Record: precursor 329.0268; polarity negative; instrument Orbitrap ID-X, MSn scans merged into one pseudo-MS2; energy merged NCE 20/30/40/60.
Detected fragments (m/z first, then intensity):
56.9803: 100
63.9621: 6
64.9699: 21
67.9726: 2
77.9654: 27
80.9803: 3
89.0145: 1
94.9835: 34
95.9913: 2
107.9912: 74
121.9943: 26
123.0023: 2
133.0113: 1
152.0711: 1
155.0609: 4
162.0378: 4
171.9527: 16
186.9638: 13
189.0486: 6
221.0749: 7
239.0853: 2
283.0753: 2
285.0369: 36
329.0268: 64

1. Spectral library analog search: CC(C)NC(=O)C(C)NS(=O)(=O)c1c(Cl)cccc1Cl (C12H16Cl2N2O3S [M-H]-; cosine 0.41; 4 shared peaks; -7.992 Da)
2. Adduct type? [M-H]-
3. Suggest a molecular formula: C12H14N2O5S2
4. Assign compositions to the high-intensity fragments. 285.0369 C11H13N2O3S2-, 171.9527 C5H2NO2S2-, 107.9912 C5H2NS-, 77.9654 NO2S-, 64.9699 HO2S-
5. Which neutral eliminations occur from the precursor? CO2 (carbon dioxide) to 285.0369
6. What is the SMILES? O=C(O)C1(OC)CCN(S(=O)(=O)c2ccc(C#N)s2)CC1
